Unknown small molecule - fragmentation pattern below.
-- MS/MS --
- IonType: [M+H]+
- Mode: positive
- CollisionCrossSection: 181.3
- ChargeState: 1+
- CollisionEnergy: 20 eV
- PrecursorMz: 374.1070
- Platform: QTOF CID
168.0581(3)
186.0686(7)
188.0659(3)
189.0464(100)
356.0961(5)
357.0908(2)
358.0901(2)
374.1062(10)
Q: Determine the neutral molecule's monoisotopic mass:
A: 373.0993
Q: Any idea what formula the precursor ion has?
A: C19H18ClFN3O2+
Q: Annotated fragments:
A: 356.0961 C19H16ClFN3O+
Q: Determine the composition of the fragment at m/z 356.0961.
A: C19H16ClFN3O+
Q: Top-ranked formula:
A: C19H17ClFN3O2
Q: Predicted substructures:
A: amide, alcohol, benzene ring, pyrazole, aryl fluoride, aryl chloride
Q: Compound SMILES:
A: O=C(NCC(CO)c1cccc(Cl)c1)c1c[nH]nc1-c1ccccc1F
